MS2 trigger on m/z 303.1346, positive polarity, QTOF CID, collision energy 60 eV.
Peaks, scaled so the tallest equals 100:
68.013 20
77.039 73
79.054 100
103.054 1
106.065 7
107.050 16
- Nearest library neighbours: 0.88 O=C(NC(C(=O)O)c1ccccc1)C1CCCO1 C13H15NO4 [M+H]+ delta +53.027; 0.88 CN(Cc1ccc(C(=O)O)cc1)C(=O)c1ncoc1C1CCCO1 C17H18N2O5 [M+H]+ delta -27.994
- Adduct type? [M+H]+
- Predicted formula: C16H18N2O4
- Which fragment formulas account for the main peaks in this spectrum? 107.050 C7H7O+, 106.065 C7H8N+, 79.054 C6H7+, 77.039 C6H5+, 68.013 C3H2NO+
- Identify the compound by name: (2S)-2-{[3-(butan-2-yl)-1,2-oxazol-5-yl]formamido}-2-phenylacetic acid
- Annotation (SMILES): CCC(C)c1cc(C(=O)NC(C(=O)O)c2ccccc2)on1
